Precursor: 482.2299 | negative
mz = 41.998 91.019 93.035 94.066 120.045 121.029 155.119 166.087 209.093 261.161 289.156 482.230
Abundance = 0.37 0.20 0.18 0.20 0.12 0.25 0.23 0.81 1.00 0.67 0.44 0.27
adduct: [M-H]-
neutral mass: 483.2369
formula: C26H33N3O6
fragments: 289.156 C16H21N2O3-, 261.161 C15H21N2O2-, 209.093 C10H13N2O3-, 166.087 C9H12NO2-, 41.998 CNO-
smiles: N(Cc1ccc2c(c1)OCO2)C(=O)C(C)C1CCN(C(=O)c2[nH]c(C)c(C(=O)OCC)c2C)CC1
instrument: Orbitrap ID-X, MSn scans merged into one pseudo-MS2
collision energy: NCE 20/40/60 merged
